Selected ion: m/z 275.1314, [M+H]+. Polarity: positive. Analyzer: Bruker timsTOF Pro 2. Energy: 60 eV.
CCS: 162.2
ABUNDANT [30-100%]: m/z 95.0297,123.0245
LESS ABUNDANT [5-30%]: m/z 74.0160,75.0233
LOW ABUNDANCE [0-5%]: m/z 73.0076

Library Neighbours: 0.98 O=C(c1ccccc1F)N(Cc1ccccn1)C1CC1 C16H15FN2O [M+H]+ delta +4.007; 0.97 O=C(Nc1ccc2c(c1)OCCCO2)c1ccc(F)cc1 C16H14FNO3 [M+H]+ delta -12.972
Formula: C14H15FN4O
Precursor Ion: C14H16FN4O+
Fragments: 123.0245 C7H4FO+, 95.0297 C6H4F+, 75.0233 C6H3+
Smiles: Cc1nnc(CNC(=O)c2ccccc2F)n1C1CC1
